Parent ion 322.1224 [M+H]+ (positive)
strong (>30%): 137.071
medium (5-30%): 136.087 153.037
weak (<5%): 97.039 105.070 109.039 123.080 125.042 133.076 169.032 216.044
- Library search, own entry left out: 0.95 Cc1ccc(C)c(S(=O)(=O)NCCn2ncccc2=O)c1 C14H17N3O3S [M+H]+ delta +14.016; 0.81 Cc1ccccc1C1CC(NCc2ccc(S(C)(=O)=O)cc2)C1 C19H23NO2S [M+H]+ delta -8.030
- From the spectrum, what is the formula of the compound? C15H19N3O3S
- What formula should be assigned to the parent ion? C15H20N3O3S+
- Main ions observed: 153.037 C8H9OS+; 137.071 C7H9N2O+; 136.087 C7H10N3+
- Please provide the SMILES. O=S(=O)(NCCCn1ncccc1=O)c1ccc(C)cc1C
- MS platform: Orbitrap ID-X
- Collision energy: NCE 30%
